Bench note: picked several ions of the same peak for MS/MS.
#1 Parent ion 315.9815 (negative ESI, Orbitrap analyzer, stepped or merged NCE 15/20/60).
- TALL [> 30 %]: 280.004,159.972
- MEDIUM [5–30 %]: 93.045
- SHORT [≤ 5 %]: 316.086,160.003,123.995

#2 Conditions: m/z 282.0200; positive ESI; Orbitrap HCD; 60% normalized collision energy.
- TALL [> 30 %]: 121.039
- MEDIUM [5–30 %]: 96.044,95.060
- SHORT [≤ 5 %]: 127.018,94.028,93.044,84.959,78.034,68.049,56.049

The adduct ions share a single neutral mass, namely 281.0121 from 315.9815 as [M+Cl]-; 281.0127 from 282.0200 as [M+H]+.
FORMULA	C12H9Cl2N3O
FRAGMENTS	from the [M+Cl]- precursor, 280.004 C12H8Cl2N3O-, 159.972 C6H4Cl2N-, 123.995 C6H3ClN-, 93.045 C5H5N2-
SMILES	c1(NC(=O)Nc2cccnc2)cc(Cl)ccc1Cl
